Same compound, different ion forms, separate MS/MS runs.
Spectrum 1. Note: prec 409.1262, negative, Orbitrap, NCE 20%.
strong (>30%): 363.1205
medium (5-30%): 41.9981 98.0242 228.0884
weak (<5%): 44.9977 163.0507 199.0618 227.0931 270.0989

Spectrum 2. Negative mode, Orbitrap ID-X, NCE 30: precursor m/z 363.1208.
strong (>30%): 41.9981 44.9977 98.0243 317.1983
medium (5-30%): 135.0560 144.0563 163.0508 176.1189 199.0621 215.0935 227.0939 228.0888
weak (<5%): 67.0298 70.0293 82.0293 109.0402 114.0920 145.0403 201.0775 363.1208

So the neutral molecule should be 364.1280 from 409.1262 as [M+HCOO]-, 364.1281 from 363.1208 as [M-H]-.
1. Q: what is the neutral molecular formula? C18H16N6O3
2. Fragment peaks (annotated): from the [M+HCOO]- precursor, 363.1205 C18H15N6O3-; 41.9981 CNO-
3. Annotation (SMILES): O=C(CCc1nc(-c2ccco2)no1)NCc1ccnc(-n2ccnc2)c1
